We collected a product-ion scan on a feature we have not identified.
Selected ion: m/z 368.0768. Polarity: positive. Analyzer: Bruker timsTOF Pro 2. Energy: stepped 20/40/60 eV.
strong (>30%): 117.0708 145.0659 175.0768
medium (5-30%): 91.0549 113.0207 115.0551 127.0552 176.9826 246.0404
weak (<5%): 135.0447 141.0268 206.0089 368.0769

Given [M+H]+, one obtains M = 368.0768 - 1.0073 = 367.0695 Da.
Elemental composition C17H15F2NO4S (+1.5 ppm, RDBE 10), picked from 134 formulas within 10 ppm.
Fragment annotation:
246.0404 C10H10F2NO2S+, loss of C7H6O2
176.9826 C6H3F2O2S+, loss of C11H13NO2
113.0207 C6H3F2+, loss of C11H13NO4S
Substructure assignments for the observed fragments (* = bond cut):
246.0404 *C1CCCN1S(=O)(=O)c1cccc(F)c1F
176.9826 *S(=O)(=O)c1cccc(F)c1F
113.0207 *c1cccc(F)c1F
The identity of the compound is C1Oc2ccc(C3CCCN3S(=O)(=O)c3cccc(F)c3F)cc2O1, formula C17H15F2NO4S.
